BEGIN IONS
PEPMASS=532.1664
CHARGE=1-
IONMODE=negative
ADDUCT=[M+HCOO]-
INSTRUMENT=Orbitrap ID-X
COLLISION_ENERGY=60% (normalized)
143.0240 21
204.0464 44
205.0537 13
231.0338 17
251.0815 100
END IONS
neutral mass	487.1678
formula	C26H25N5O3S
groups	amide, methoxy, thioether, benzene ring
smiles	COc1ccccc1C(=O)Nc1ccc(-c2nnc(SCC(=O)Nc3ccc(C)cc3)n2C)cc1
